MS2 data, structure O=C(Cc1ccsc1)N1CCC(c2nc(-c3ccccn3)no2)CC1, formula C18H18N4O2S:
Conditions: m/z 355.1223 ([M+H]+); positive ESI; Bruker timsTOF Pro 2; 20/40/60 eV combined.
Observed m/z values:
355.1232 999 C18H19N4O2S+
97.0108 472 C5H5S+
231.1249 386 C12H15N4O+
120.0560 238 C6H6N3+
112.0761 151 C6H10NO+
84.0808 138 C5H10N+
125.0059 63 C6H5OS+
82.0651 55 C5H8N+
78.0338 46 C5H4N+
94.0653 39 C6H8N+
105.0449 34 C6H5N2+
98.0603 27 C5H8NO+
99.0064 23
198.1030 20 C12H12N3+
Ion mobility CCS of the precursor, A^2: 170.0
